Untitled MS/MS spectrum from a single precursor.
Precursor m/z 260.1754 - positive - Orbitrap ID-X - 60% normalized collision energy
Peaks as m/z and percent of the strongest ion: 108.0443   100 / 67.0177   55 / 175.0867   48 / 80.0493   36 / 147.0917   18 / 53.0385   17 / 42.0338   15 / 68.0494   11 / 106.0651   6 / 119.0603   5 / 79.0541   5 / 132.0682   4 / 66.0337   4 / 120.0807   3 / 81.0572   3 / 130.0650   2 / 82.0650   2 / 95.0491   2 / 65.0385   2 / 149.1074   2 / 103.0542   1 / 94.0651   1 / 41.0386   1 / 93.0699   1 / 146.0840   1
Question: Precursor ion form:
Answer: [M+H]+
Question: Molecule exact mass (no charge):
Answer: 259.1685
Question: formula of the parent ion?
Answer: C15H22N3O+
Question: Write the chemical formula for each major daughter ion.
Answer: 175.0867 C10H11N2O+, 80.0493 C5H6N+, 67.0177 C4H3O+
Question: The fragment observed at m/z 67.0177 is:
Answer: C4H3O+
Question: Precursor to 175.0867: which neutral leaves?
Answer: C5H11N
Question: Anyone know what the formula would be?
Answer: C15H21N3O
Question: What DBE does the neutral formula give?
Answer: 7
Question: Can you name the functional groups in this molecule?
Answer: amide; pyrimidine
Question: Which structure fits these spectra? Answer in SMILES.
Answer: Cc1nc(C2CC2)nc(C)c1C(=O)NCC1CCC1
